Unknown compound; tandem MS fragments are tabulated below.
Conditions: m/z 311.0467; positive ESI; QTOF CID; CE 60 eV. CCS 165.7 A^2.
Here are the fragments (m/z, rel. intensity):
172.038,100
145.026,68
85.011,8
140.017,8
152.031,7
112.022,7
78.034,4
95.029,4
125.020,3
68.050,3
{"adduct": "[M+H]+", "formula": "C14H9F3N2OS", "smiles": "Cc1csc2nc(-c3cccc(C(F)(F)F)c3)[nH]c(=O)c12"}
